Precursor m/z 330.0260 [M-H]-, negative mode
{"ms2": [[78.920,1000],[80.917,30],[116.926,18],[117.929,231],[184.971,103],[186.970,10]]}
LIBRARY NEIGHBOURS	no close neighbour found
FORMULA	C12H15BrFN3O2
FRAGMENTS	184.971 C6H6BrN2-, 78.920 Br-
DIAGNOSTIC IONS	78.920 = bromide
RDBE	6
GROUPS	amide; alcohol; pyrrolidine; pyrazole; aryl bromide
NAME	[(2S,4S)-1-(4-bromo-3-cyclopropyl-1H-pyrazole-5-carbonyl)-4-fluoropyrrolidin-2-yl]methanol
SMILES	O=C(c1[nH]nc(C2CC2)c1Br)N1CC(F)CC1CO
INSTRUMENT	Bruker timsTOF Pro 2
COLLISION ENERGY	60 eV
CCS	166.6
